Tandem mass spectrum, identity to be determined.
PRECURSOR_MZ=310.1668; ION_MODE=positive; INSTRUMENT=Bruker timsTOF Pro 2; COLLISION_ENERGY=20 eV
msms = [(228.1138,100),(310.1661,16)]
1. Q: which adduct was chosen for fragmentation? [M+H]+
2. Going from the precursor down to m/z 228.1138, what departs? C4H6N2
3. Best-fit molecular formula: C17H19N5O
4. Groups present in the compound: amide, nitrile, pyridine, pyrrolidine, pyrazole
5. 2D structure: Cc1cnn(CC2CCCN2C(=O)c2ccc(C#N)c(C)n2)c1
